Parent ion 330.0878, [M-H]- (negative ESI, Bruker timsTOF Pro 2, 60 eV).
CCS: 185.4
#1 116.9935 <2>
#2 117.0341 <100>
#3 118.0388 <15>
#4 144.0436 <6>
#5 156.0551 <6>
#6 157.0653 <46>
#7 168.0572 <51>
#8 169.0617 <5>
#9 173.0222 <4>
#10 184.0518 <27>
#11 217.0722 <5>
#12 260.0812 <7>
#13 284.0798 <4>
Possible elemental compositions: C19H13N3O3 (-1.9 ppm), C14H13F4N3O2 (+2.1 ppm), C10H22ClN3O5S (-5.4 ppm), C8H19Cl2N7O3 (+7.4 ppm); 69 CHNOPSFCl formulas within 10 ppm. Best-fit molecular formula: C19H13N3O3. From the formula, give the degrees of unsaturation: 15. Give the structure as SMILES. O=C(Nc1ccc(-c2ncc[nH]2)cc1)c1cc2ccccc2oc1=O.
